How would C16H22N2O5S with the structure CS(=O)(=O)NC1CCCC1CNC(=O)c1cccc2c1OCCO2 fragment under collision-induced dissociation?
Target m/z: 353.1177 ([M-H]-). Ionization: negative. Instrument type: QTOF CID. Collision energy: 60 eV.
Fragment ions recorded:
strong (>30%): 249.1247 [C13H17N2O3-] 160.0435 [C6H10NO2S-] 135.0450 [C8H7O2-] 109.0296 [C6H5O2-] 93.9973 [CH4NO2S-] 78.9738 [HNO2S-]
medium (5-30%): 232.0990 [C13H14NO3-] 191.0853 [C7H15N2O2S-] 165.0430 [C8H7NO3-] 134.0241 [C7H4NO2-] 108.0226 [C6H4O2-] 107.0150 [C6H3O2-] 92.0266 [C6H4O-] 91.0190 [C6H3O-] 79.0188 [C5H3O-] 78.9858 [CH3O2S-] 63.9631 [O2S-]
weak (<5%): 152.0341 [C7H6NO3-] 145.0198 134.0349
Ion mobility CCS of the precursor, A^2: 178.5
